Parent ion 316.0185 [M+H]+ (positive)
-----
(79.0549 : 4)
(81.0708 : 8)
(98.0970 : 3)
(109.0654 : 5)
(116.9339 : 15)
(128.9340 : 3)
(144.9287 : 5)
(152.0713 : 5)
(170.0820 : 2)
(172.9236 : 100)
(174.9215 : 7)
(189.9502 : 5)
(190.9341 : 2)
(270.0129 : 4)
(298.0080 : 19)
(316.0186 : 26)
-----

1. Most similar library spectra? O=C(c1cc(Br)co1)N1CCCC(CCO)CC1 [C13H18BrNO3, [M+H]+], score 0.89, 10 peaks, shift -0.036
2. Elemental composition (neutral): C12H14BrNO4
3. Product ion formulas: 298.0080 C12H13BrNO3+, 189.9502 C5H5BrNO2+, 172.9236 C5H2BrO2+, 152.0713 C8H10NO2+, 144.9287 C4H2BrO+, 116.9339 C3H2Br+, 109.0654 C7H9O+, 81.0708 C6H9+
4. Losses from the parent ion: H2O (water) to 298.0080
5. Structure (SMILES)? CC1CCC(C(=O)O)CN1C(=O)c1occc1Br
6. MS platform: Bruker timsTOF Pro 2
7. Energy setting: 20/40/60 eV combined
